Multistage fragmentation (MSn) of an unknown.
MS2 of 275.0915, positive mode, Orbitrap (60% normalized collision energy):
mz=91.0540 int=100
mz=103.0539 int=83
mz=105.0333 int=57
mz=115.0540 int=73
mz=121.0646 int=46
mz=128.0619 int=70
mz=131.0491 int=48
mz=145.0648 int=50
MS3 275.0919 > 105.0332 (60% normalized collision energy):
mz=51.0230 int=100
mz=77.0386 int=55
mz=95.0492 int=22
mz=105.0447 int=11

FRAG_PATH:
C15H15O5+ -(C8H10O4)-> C7H5O+
Q: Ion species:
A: [M+H]+
Q: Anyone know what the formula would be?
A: C15H14O5
Q: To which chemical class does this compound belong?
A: Furanones
Q: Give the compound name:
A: 4-methoxy-5-[methoxy-[(2R,3S)-3-phenyloxiran-2-yl]methylidene]furan-2-one
Q: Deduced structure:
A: c1ccc(C2OC2C(OC)=C2OC(=O)C=C2OC)cc1
